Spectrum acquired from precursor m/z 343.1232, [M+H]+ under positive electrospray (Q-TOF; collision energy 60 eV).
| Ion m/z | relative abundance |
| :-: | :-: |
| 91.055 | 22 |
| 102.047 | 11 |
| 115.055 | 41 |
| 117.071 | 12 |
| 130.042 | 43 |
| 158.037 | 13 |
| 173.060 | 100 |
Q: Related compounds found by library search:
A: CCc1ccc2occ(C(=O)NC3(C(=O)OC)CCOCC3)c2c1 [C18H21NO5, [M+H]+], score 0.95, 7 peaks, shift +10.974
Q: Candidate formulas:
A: C17H18N4O2S (+2.6 ppm), C12H24FN2O4PS (-5.6 ppm), C14H22N4O2S2 (-7.3 ppm); 79 CHNOPSFCl formulas within 10 ppm
Q: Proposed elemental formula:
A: C17H18N4O2S
Q: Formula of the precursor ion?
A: C17H19N4O2S+
Q: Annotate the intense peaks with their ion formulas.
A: 173.060 C11H9O2+; 130.042 C4H8N3S+; 115.055 C9H7+
Q: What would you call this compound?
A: 1-(5-ethyl-1-benzofuran-3-carbonyl)-4-(1,2,4-thiadiazol-5-yl)piperazine
Q: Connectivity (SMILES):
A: C1CN(c2ncns2)CCN1C(=O)c1coc2ccc(CC)cc12
